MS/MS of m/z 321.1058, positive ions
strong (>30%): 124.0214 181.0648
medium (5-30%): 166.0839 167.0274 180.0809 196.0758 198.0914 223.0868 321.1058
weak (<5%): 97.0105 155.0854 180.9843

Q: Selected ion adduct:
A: [M+H]+
Q: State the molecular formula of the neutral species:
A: C19H16N2OS
Q: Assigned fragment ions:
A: 223.0868 C14H11N2O+, 196.0758 C13H10NO+, 181.0648 C13H9O+, 180.0809 C13H10N+, 124.0214 C6H6NS+
Q: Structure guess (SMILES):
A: Cc1ccc(C=NNC(=O)c2ccc(-c3ccccc3)cc2)s1
Q: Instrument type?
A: Orbitrap ID-X
Q: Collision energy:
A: 30% (normalized)
